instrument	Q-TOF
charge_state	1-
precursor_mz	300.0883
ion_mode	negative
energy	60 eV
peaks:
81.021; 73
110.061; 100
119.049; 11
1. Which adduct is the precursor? [M-H]-
2. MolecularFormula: C16H15NO5
3. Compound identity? 5-{[(2,3-dihydro-1-benzofuran-3-yl)formamido]methyl}-2-methylfuran-3-carboxylic acid
4. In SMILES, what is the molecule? Cc1oc(CNC(=O)C2COc3ccccc32)cc1C(=O)O
